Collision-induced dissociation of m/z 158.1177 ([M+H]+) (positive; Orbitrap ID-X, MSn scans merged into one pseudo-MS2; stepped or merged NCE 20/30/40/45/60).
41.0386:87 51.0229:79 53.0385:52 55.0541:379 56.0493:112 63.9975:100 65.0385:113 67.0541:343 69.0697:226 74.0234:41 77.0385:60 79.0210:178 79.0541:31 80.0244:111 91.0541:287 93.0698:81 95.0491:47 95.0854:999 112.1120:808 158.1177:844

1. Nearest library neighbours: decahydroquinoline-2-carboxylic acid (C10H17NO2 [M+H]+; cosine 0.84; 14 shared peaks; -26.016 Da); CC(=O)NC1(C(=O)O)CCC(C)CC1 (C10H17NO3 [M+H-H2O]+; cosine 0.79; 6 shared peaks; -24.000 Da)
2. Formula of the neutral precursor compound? C8H15NO2
3. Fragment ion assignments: 112.1120 C7H14N+, 95.0854 C7H11+, 55.0541 C4H7+
4. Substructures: carboxylic acid; secondary amine; piperidine
5. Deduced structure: CC1CCC(C(=O)O)NC1C
